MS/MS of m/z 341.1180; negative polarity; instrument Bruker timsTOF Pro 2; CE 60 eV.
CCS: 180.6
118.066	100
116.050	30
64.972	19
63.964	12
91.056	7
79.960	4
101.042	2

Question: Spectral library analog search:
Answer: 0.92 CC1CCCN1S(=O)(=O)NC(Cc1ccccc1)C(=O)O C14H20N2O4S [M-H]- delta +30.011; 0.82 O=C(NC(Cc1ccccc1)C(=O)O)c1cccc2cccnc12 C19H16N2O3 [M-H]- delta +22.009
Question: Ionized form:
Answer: [M-H]-
Question: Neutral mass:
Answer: 342.1249
Question: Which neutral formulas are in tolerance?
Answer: C10H21Cl2FN8 (+0.7 ppm), C15H22N2O5S (+1.0 ppm), C14H24ClFO6 (+2.1 ppm), C12H24Cl2N4O3 (+8.0 ppm), C9H20F2N8S2 (+9.5 ppm); 74 CHNOPSFCl formulas within 10 ppm
Question: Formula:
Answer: C15H22N2O5S
Question: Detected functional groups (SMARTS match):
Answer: carboxylic acid, methoxy, sulfonamide, benzene ring, piperidine
Question: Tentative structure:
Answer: O=C(O)C(Cc1ccccc1)NS(=O)(=O)N1CCC(OC)CC1
